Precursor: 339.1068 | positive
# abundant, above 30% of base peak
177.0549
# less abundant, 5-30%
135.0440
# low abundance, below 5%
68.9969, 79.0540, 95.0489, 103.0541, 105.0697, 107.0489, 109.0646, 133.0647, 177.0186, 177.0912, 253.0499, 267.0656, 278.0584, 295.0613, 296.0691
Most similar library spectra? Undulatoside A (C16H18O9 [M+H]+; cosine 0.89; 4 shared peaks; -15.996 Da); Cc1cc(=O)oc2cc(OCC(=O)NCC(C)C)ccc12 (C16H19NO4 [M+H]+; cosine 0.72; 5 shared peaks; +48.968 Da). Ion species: [M+H]+. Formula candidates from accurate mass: C9H19Cl2F3N6 (-1.5 ppm), C16H18O8 (-1.9 ppm), C11H18F4O7 (+1.9 ppm); 40 CHNOPSFCl formulas within 5 ppm. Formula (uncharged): C16H18O8. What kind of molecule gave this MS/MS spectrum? Coumarin glycosides. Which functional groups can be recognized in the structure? alcohol; glycoside; benzene ring. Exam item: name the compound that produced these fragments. Gerberinside. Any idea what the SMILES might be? c1(OC2OC(CO)C(O)C(O)C2O)cc(=O)oc2cccc(C)c12. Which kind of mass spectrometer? Orbitrap ID-X. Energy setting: NCE 45%.
